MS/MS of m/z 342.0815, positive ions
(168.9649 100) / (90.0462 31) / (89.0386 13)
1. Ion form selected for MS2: [M+H]+
2. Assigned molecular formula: C14H20BrN3O2
3. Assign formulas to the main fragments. 168.9649 C7H6Br+, 90.0462 C7H6+, 89.0386 C7H5+
4. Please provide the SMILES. CC(C)CN(Cc1ccccc1Br)C(=O)CNC(N)=O
5. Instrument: Bruker timsTOF Pro 2
6. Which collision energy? 60 eV
7. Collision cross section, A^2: 169.6
